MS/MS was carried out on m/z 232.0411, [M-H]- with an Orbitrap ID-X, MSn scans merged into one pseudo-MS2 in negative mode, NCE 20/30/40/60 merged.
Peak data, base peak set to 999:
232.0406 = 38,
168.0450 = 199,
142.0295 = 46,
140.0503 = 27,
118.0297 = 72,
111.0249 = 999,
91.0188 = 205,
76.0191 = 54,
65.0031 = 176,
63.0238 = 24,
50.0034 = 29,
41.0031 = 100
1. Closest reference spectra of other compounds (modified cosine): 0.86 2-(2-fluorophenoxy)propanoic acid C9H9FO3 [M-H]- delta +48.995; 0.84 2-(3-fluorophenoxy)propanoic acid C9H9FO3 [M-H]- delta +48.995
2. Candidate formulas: C10H10F3NS (-1.0 ppm), C7H9ClFN5O (+1.8 ppm), C12H8FNO3 (-1.9 ppm), C7H8F5NO2 (+3.7 ppm); 8 CHNOPSFCl formulas within 5 ppm
3. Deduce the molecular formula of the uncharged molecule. C12H8FNO3
4. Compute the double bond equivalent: 9
5. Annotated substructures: carboxylic acid; benzene ring; pyridine; aryl fluoride
6. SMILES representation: O=C(O)c1ccc(Oc2ccccc2F)nc1
